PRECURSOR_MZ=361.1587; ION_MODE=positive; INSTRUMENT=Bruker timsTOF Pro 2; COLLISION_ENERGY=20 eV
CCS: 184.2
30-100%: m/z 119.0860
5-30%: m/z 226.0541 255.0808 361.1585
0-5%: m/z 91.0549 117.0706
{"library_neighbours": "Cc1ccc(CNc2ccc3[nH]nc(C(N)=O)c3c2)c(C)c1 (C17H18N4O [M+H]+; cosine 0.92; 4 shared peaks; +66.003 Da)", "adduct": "[M+H]+", "neutral_mass": "360.1508", "formula": "C19H24N2O3S", "rdbe": "9", "groups": "amide, sulfonamide, benzene ring", "smiles": "CCc1ccc(CNC(=O)CCc2ccc(S(=O)(=O)NC)cc2)cc1"}
